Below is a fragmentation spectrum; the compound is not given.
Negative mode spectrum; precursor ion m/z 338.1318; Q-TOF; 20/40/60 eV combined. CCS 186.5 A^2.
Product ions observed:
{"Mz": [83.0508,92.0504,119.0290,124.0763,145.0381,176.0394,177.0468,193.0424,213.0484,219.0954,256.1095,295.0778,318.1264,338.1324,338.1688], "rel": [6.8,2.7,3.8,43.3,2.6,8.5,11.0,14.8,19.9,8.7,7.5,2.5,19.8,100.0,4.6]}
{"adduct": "[M-H]-", "fragments": "318.1264 C16H17FN3O3-; 213.0484 C9H7F2N2O2-; 193.0424 C9H6FN2O2-; 177.0468 C9H6FN2O-; 124.0763 C7H10NO-", "formula": "C16H19F2N3O3", "smiles": "c1cnc(OCC(F)F)c(CNC(=O)c2oc(C(C)C)nc2C)c1"}
